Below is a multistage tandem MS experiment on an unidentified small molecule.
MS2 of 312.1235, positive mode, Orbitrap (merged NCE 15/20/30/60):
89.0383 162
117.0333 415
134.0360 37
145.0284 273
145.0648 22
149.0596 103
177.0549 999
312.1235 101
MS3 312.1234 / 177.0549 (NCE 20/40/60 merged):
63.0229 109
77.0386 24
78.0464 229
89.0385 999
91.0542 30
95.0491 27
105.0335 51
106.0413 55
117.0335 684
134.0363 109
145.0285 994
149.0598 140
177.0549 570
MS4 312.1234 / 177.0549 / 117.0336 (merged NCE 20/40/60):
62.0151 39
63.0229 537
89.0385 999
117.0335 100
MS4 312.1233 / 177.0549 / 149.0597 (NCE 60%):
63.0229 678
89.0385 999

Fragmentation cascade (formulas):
C18H18NO4+, minus C8H9NO gives C10H9O3+, minus C2H4O2 gives C8H5O+
C18H18NO4+, minus C8H9NO gives C10H9O3+, minus CO gives C9H9O2+
Adduct	[M+H-H2O]+
Formula	C18H19NO5
Smiles	COc1cc(C=CC(=O)NCC(O)c2ccc(O)cc2)ccc1O
Name	N-trans-Feruloyloctopamine
Reported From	Solanum melongena, Caroxylon tetrandrum, among others
